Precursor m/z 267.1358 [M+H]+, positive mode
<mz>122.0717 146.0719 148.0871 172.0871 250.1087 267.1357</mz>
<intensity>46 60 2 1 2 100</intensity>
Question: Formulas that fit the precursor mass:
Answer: C14H14N6 (+2.0 ppm), C11H15FN6O (-2.3 ppm), C10H19FN2O5 (+2.7 ppm); 17 CHNOPSFCl formulas within 10 ppm
Question: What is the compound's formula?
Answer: C14H14N6
Question: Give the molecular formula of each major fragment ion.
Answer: 146.0719 C8H8N3+; 122.0717 C6H8N3+
Question: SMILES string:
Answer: N#Cc1cccnc1N1CCN(c2ncccn2)CC1
Question: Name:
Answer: 2-[4-(pyrimidin-2-yl)piperazin-1-yl]pyridine-3-carbonitrile
Question: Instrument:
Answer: Bruker timsTOF Pro 2
Question: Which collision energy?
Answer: 20 eV
Question: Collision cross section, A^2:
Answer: 157.0
